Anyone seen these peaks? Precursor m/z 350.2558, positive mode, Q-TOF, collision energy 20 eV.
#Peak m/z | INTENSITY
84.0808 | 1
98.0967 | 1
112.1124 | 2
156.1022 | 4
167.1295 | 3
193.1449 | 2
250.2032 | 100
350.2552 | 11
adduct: [M+H]+
formula: C18H31N5O2
fragments: 250.2032 C13H24N5+, 167.1295 C8H15N4+, 156.1022 C8H14NO2+
neutral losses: C5H8O2 (a Boc group, as isobutene + CO2) to 250.2032
smiles: CC(CC1CCCN1C(=O)OC(C)(C)C)NC1CCCn2ncnc21
